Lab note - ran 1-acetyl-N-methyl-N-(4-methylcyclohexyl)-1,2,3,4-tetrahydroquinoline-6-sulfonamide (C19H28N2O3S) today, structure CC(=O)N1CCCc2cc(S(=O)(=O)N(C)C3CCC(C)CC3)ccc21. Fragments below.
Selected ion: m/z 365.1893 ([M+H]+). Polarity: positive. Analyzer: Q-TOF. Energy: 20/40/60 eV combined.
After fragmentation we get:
BIG PEAKS (above 30% of base peak): m/z 174.0921,269.0959,238.0538,148.0763,133.0888,132.0813
MID-SIZE PEAKS (5-30%): m/z 365.1893,190.0868
